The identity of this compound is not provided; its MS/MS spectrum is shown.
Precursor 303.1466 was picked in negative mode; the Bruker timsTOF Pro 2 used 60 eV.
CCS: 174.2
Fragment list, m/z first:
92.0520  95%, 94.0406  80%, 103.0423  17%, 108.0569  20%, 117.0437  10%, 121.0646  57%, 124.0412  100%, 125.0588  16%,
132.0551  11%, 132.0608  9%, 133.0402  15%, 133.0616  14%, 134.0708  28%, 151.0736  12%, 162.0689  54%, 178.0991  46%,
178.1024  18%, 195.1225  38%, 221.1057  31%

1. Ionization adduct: [M-H]-
2. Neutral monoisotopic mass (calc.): 304.1535
3. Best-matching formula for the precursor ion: C15H19N4O3-
4. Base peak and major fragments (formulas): 221.1057 C10H13N4O2-; 178.0991 C9H12N3O-; 162.0689 C8H8N3O-; 124.0412 C6H6NO2-; 108.0569 C5H6N3-; 94.0406 C4H4N3-; 92.0520 C6H6N-
5. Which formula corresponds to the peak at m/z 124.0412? C6H6NO2-
6. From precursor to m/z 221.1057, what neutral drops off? C5H6O
7. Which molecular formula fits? C15H20N4O3
8. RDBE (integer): 8
9. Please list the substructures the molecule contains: amide, methoxy, piperidine, furan
10. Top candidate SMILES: COCc1n[nH]c(C2CCCCN2C(=O)c2ccoc2C)n1
